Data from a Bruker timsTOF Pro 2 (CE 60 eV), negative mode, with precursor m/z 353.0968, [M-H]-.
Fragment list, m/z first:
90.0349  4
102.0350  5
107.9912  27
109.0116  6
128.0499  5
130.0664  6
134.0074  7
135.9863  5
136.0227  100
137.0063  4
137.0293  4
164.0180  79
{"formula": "C19H18N2O3S", "smiles": "COC(=O)c1c(NC(=O)Cc2c[nH]c3ccccc23)sc2c1CCC2"}
